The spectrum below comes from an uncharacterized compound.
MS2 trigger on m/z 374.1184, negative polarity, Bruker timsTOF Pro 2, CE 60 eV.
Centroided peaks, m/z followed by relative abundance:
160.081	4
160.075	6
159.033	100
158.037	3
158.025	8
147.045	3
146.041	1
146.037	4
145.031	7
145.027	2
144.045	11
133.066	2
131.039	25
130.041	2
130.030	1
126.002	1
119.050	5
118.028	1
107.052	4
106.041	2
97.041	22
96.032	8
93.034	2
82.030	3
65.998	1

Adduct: [M-H]-. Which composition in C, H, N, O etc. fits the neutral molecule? C18H21N3O4S. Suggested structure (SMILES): Cc1cc(NC(=O)CSCC(=O)N(Cc2cccc(O)c2)C2CC2)no1.
